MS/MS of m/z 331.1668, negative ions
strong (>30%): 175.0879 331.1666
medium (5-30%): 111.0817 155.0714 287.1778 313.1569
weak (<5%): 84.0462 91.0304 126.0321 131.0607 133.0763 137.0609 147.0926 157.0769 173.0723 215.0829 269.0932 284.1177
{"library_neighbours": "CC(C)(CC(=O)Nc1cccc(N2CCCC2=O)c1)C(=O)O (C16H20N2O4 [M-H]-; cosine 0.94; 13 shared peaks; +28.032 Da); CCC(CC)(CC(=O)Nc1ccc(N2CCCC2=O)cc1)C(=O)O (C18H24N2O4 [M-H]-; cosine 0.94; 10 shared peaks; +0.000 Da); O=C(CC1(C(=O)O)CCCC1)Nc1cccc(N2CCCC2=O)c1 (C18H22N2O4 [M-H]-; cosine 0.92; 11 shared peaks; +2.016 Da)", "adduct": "[M-H]-", "candidate_formulas": "C18H24N2O4 (+1.4 ppm), C16H29FN2S2 (-4.6 ppm), C14H20N8O2 (+9.5 ppm); 34 CHNOPSFCl formulas within 10 ppm", "formula": "C18H24N2O4", "fragments": "313.1569 C18H21N2O3-, 287.1778 C17H23N2O2-, 175.0879 C10H11N2O-, 155.0714 C8H11O3-, 111.0817 C7H11O-", "neutral_losses": "H2O (water) to 313.1569, CO2 (carbon dioxide) to 287.1778", "rdbe": "8", "smiles": "O=C1CCCN1c1cccc(NC(=O)CC(CC)(CC)C(=O)O)c1", "instrument": "Bruker timsTOF Pro 2", "collision_energy": "20/40/60 eV combined", "ccs": "187.1"}
